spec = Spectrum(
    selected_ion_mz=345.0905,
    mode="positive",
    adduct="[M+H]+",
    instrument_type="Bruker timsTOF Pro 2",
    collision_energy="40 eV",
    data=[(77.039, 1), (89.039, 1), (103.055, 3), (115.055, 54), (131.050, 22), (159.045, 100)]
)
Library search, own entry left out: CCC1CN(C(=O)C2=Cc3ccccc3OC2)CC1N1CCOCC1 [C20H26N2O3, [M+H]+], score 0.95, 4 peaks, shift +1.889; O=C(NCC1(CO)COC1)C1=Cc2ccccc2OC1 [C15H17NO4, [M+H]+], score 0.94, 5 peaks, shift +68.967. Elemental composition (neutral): C17H16N2O4S. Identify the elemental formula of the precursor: C17H17N2O4S+. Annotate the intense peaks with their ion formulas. 159.045 C10H7O2+, 131.050 C9H7O+, 115.055 C9H7+. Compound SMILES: CCOC(=O)c1csc(CNC(=O)C2=Cc3ccccc3OC2)n1.
